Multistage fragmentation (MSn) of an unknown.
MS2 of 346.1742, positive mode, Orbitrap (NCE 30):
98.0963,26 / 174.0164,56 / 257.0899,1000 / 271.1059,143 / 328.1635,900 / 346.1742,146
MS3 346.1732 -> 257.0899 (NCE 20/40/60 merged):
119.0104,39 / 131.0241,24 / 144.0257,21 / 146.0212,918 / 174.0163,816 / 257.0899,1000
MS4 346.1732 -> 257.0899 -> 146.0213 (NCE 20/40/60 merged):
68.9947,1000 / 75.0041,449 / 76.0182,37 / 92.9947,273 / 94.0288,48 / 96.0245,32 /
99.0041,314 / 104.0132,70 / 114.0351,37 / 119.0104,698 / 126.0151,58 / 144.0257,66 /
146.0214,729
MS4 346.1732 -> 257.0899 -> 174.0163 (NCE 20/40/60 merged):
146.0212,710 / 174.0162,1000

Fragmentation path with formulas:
C16H23F3N3O2+ -(C4H11NO)-> C12H12F3N2O+ -(C6H9NO)-> C6H3F3N+
C16H23F3N3O2+ -(C4H11NO)-> C12H12F3N2O+ -(C5H9N)-> C7H3F3NO+
adduct: [M+H]+
formula: C16H22F3N3O2
smiles: CC1CN(C(=O)c2ccncc2C(F)(F)F)CCN1CC(C)(C)O
